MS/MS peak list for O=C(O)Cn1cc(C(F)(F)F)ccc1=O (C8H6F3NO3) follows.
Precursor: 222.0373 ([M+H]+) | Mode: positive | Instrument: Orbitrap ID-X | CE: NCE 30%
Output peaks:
{194.0424|1.00 [C7H7F3NO2+];148.0367|0.91 [C6H5F3N+];204.0267|0.25 [C8H5F3NO2+];176.0318|0.23 [C7H5F3NO+];164.0317|0.19 [C6H5F3NO+]}
